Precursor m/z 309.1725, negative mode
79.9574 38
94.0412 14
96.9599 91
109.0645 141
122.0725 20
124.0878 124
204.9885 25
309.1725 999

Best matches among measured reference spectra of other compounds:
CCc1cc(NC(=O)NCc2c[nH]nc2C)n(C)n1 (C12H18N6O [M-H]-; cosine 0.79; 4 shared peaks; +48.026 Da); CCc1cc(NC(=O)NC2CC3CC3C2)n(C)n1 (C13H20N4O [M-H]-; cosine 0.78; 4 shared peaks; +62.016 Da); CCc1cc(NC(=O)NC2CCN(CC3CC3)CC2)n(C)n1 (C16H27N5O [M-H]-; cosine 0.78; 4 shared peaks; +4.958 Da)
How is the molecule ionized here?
[M-H]-
Neutral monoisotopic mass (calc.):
310.1794
Which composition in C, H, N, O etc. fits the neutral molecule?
C18H22N4O
Can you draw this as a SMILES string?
CCc1cc(NC(=O)C(C)c2cn(C)c3ccccc23)n(C)n1
Instrument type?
Orbitrap ID-X, MSn scans merged into one pseudo-MS2
Energy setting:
NCE 20/40/45/60 merged
